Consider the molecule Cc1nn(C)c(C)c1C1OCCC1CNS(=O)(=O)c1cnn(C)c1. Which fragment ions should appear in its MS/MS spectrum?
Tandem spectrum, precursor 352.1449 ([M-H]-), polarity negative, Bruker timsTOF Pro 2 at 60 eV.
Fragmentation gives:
Major (over 30%): [77.966 81.046]
Moderate (5 to 30%): [63.963 145.008]
Minor (up to 5%): [67.031 79.982 91.982 117.982]
CCS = 185.6
